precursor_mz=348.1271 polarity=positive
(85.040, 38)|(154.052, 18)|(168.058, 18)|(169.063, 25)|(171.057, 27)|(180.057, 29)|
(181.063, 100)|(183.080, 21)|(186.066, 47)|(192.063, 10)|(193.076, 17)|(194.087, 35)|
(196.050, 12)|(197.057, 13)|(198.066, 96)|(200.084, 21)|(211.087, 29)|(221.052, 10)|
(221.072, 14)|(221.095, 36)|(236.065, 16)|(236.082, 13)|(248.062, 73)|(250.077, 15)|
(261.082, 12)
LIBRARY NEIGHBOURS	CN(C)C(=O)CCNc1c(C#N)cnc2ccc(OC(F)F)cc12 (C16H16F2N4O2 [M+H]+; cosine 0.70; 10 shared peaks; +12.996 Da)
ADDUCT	[M+H]+
FORMULA	C16H15F2N5O2
FRAGMENTS	248.062 C12H8F2N3O+, 198.066 C11H8N3O+, 85.040 C3H5N2O+
SMILES	N#Cc1cnc2ccc(OC(F)F)cc2c1N1CCC(NC(N)=O)C1
INSTRUMENT	Bruker timsTOF Pro 2
COLLISION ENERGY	60 eV
CCS	176.5
